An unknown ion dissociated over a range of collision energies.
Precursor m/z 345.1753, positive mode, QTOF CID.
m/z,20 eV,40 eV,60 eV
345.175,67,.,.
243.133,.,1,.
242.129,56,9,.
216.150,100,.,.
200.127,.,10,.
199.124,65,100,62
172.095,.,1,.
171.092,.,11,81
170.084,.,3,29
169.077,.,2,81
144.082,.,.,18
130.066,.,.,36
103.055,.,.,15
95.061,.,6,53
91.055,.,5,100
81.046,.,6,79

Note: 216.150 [C13H18N3+] is the top peak at low CE, replaced by 91.055 [C7H7+] once the energy is high.
{"adduct": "[M+H]+", "fragments": "242.129 C14H16N3O+; 216.150 C13H18N3+; 199.124 C13H15N2+; 103.055 C8H7+; 95.061 C5H7N2+; 91.055 C7H7+; 81.046 C4H5N2+", "formula": "C18H24N4OS", "smiles": "C(=O)(NCc1nccn1CCCc1ccccc1)NCC1CSC1"}
